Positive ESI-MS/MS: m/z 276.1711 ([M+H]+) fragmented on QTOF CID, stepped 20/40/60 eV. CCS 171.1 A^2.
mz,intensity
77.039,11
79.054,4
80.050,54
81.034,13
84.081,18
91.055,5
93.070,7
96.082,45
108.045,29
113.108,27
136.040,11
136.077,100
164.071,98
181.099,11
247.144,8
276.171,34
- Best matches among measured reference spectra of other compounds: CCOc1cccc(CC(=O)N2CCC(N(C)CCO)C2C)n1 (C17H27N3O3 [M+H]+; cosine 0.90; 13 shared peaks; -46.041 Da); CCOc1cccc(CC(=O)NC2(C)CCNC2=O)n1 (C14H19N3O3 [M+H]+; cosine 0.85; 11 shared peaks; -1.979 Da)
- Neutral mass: 275.1634
- Formula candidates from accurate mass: C8H21N9S (-0.9 ppm), C15H21N3O2 (+1.6 ppm), C13H26NO3P (-4.4 ppm), C10H22ClN7 (+4.7 ppm), C14H26ClNO2 (-5.0 ppm); 8 CHNOPSFCl formulas within 10 ppm
- Which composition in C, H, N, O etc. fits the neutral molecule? C15H21N3O2
- RDBE: 7
- SMILES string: CCOc1cccc(CC(=O)NC2CC3(C2)CC3N)n1
- Annotated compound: N-{1-aminospiro[2.3]hexan-5-yl}-2-(6-ethoxypyridin-2-yl)acetamide
